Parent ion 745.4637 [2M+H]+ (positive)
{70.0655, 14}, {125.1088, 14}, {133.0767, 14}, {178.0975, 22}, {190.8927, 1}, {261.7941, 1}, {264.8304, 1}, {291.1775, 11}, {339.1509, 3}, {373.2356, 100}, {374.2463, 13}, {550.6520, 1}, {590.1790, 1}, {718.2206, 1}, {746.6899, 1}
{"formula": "C19H28N6O2", "smiles": "CC(NC(=O)N1CCCC1c1cnn(C)c1)c1nc(C2CCCCC2)no1", "name": "N-[1-(3-cyclohexyl-1,2,4-oxadiazol-5-yl)ethyl]-2-(1-methyl-1H-pyrazol-4-yl)pyrrolidine-1-carboxamide", "instrument": "Bruker timsTOF Pro 2", "collision_energy": "stepped 20/40/60 eV", "ccs": "261.2"}
